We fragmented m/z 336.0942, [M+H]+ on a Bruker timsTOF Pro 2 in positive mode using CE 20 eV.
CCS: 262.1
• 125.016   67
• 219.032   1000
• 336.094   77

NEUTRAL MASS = 335.0859
FORMULA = C16H18ClN3OS
PRECURSOR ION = C16H19ClN3OS+
FRAGMENTS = 219.032 C11H8ClN2O+
SMILES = C1CC(NC(=O)c2cnn(Cc3ccccc3Cl)c2)CCS1
